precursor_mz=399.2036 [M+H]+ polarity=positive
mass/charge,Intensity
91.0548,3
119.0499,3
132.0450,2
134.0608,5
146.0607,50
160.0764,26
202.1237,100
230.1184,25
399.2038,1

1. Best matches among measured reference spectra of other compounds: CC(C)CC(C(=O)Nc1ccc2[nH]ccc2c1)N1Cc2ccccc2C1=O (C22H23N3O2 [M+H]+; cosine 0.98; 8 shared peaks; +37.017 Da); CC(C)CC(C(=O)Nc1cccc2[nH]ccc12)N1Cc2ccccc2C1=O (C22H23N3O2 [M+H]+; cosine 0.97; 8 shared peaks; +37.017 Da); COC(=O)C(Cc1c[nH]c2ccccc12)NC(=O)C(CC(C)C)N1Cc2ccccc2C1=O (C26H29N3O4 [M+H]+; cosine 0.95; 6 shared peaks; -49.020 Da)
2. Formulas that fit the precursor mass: C22H22N8 (-1.1 ppm), C21H26N4O4 (+2.3 ppm), C17H31FO9 (+2.8 ppm), C19H28F2N4OS (+2.8 ppm), C15H27N8O3P (+4.9 ppm); 89 CHNOPSFCl formulas within 10 ppm
3. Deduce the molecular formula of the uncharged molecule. C21H26N4O4
4. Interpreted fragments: 202.1237 C13H16NO+; 160.0764 C10H10NO+; 146.0607 C9H8NO+
5. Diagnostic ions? 91.0548 = benzyl/tropylium
6. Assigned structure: C1CN(C(=O)C(CC(C)C)N2Cc3ccccc3C2=O)CC2(C1)NC(=O)NC2=O
7. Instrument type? Bruker timsTOF Pro 2
8. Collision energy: 20/40/60 eV combined
9. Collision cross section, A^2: 194.8
